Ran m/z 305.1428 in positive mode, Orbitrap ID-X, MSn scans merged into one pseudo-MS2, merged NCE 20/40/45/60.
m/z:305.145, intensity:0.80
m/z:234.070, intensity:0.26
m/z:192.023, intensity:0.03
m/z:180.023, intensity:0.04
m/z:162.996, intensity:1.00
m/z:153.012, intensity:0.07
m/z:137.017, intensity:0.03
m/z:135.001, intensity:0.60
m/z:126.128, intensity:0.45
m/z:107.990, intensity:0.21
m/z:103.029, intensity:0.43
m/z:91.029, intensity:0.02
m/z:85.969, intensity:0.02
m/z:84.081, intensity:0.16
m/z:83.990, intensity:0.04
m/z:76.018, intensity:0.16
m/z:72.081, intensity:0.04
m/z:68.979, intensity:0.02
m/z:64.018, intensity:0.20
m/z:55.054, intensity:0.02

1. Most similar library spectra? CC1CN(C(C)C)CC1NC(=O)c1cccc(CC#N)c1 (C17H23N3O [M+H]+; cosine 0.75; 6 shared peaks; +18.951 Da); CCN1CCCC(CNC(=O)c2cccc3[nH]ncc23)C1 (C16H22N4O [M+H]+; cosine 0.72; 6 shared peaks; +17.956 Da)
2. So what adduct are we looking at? [M+H]+
3. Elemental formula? C15H20N4OS
4. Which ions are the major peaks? 234.070 C11H12N3OS+, 180.023 C7H6N3OS+, 162.996 C7H3N2OS+, 135.001 C6H3N2S+, 126.128 C8H16N+, 84.081 C5H10N+, 72.081 C4H10N+, 64.018 C4H2N+
5. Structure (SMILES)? O=C(NCCCCN1CCCC1)c1ccc2nsnc2c1
